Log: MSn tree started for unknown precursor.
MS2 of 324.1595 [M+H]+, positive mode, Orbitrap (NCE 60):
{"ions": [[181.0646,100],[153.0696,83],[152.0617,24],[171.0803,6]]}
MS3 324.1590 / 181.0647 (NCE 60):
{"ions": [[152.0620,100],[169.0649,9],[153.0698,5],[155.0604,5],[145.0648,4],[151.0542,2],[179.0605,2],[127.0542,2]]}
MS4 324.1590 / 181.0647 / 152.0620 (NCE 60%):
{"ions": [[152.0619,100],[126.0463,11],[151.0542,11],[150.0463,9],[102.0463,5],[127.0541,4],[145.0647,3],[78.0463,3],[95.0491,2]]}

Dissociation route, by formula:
C20H22NO3+, minus C7H13NO2 gives C13H9O+, minus CHO gives C12H8+
formula	C20H21NO3
smiles	CCOC(=O)C1CCCN1C(=O)c1ccc(-c2ccccc2)cc1
